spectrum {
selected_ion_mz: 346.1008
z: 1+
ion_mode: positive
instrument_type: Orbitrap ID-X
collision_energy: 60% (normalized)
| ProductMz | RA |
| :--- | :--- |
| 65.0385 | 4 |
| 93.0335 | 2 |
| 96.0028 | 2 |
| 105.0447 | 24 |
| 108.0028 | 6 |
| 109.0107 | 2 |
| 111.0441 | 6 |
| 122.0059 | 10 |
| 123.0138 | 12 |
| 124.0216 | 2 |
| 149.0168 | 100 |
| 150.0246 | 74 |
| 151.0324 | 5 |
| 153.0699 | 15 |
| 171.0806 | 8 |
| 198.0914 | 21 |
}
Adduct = [M+H]+
Formula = C20H15N3OS
Smiles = c1ccc(C=NNc2nc3ccccc3s2)cc1Oc1ccccc1
